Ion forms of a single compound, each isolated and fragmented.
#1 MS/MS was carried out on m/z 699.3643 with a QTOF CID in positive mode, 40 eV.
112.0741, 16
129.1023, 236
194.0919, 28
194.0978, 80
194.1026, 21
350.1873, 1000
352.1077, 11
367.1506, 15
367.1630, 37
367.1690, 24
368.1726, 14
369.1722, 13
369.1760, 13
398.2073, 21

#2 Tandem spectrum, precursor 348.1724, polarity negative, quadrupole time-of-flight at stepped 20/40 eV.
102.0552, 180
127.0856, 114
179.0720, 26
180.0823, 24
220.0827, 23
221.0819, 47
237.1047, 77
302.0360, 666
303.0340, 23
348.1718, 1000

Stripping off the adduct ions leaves 349.1785 from 699.3643 as [2M+H]+, 349.1797 from 348.1724 as [M-H]-.
FORMULA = C21H23N3O2
FRAGMENTS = from the [2M+H]+ precursor, 350.1873 C21H24N3O2+; 194.0978 C14H12N+; 129.1023 C6H13N2O+
SMILES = NC(=O)C1CCN(C(=O)CNc2ccc3c(c2)Cc2ccccc2-3)CC1
